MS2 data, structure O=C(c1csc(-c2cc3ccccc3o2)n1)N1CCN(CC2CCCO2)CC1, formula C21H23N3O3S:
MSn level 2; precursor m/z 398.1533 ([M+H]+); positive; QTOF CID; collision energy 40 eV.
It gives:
> 85.065:13
> 156.045:16
> 227.028:14
> 228.012:85
> 271.054:100
> 297.070:40
> 355.111:36
> 398.153:8
CCS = 203.2
